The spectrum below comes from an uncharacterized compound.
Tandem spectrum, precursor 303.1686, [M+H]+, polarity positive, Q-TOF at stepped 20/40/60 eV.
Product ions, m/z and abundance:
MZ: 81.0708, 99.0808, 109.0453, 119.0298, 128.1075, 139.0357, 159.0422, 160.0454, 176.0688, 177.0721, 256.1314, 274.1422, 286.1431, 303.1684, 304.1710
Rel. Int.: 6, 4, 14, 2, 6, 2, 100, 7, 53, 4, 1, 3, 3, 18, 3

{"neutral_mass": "302.1606", "precursor_ion": "C15H22F3N2O+", "fragments": "176.0688 C8H9F3N+, 159.0422 C8H6F3+, 109.0453 C7H6F+", "formula": "C15H21F3N2O", "rdbe": "5", "groups": "amide; primary amine; benzene ring; trifluoromethyl", "smiles": "CC(C)CC(CN)C(=O)NCc1ccc(C(F)(F)F)cc1"}
